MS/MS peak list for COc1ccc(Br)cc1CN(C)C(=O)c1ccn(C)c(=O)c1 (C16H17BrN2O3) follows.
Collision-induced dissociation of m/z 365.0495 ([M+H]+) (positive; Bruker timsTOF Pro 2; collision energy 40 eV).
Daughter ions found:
- DOMINANT (30-100%): 109.0523 [C6H7NO+] / 168.9649 [C7H6Br+] / 198.9753 [C8H8BrO+]
- INTERMEDIATE (5-30%): 91.0539 [C7H7+] / 92.0619 [C7H8+] / 108.0446 [C6H6NO+] / 120.0572 [C8H8O+] / 136.0395 [C7H6NO2+] / 165.0660 [C8H9N2O2+] / 166.0737 [C8H10N2O2+] / 170.9802 [C7H8Br+] / 213.9863 [C8H9BrNO+]
CCS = 171.1
